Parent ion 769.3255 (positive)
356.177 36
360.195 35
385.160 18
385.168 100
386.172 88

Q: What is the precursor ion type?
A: [2M+H]+
Q: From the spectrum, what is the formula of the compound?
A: C23H20N4O2
Q: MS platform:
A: Bruker timsTOF Pro 2
Q: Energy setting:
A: 20 eV
Q: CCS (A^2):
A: 261.0
